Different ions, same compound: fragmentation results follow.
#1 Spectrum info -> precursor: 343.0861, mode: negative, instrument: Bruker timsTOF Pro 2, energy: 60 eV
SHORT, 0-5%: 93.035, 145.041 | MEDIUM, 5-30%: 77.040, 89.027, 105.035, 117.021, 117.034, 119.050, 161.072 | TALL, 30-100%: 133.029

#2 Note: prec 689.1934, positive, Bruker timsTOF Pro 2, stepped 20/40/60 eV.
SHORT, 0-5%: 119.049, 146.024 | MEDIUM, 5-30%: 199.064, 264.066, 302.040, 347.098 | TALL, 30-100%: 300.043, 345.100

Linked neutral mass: 344.0934 from 343.0861 as [M-H]-, 344.0931 from 689.1934 as [2M+H]+
Q: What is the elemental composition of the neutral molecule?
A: C18H17ClN2O3
Q: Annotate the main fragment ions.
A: from the [2M+H]+ precursor, 345.100 C18H18ClN2O3+; 300.043 C16H11ClNO3+; 199.064 C9H12ClN2O+; 119.049 C8H7O+
Q: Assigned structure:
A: CN(C)C(=O)c1ccc(Cl)c(NC(=O)C2COc3ccccc32)c1
